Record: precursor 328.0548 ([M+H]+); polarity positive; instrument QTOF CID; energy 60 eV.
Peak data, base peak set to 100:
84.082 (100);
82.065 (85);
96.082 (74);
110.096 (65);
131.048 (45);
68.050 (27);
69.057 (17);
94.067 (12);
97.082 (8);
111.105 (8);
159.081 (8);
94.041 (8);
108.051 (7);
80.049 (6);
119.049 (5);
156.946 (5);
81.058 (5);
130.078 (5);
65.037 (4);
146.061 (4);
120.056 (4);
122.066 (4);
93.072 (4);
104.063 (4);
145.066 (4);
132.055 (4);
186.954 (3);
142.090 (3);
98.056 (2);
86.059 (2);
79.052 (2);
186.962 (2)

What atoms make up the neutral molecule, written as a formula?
C14H18BrNO3
What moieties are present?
amide, alcohol, benzene ring, piperidine, aryl bromide
Connectivity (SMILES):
Brc1cccc(OC2CCN(C(=O)C(C)O)CC2)c1
